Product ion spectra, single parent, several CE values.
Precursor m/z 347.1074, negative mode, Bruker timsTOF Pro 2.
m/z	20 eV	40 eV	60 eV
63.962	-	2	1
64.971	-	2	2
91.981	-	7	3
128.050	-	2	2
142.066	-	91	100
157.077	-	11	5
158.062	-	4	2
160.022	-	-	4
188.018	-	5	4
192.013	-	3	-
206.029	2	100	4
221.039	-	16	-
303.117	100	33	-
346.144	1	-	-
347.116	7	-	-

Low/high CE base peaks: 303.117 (C16H19N2O2S-) / 142.066 (C10H8N-).
1. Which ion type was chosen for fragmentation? [M-H]-
2. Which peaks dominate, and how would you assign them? 303.117 C16H19N2O2S-, 221.039 C10H9N2O2S-, 206.029 C10H8NO2S-, 142.066 C10H8N-
3. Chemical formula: C17H20N2O4S
4. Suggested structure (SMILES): CCC1C(C(=O)O)CCN1S(=O)(=O)c1c(C)ccc2ncccc12
